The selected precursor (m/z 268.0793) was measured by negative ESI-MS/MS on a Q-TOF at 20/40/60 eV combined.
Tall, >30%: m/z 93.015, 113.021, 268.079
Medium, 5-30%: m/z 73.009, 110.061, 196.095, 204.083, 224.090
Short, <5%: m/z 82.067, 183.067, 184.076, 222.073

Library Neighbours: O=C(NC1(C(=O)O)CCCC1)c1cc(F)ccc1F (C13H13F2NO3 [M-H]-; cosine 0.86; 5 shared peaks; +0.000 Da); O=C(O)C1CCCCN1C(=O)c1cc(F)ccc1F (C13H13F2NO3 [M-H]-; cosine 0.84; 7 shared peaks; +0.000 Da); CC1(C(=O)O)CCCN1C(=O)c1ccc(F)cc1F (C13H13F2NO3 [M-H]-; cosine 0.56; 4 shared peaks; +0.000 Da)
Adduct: [M-H]-
Candidate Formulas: C13H13F2NO3 (+0.8 ppm), C7H14F2N5O2P (+4.7 ppm), C7H16ClN5O4 (-9.3 ppm); 24 CHNOPSFCl formulas within 10 ppm
Formula: C13H13F2NO3
Neutral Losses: CO2 (carbon dioxide) to 224.090, CH2O2 (formic acid (or H2O + CO)) to 222.073
Rdbe: 7
Name: 1-(3,5-difluorobenzoyl)piperidine-2-carboxylic acid
Smiles: O=C(O)C1CCCCN1C(=O)c1cc(F)cc(F)c1
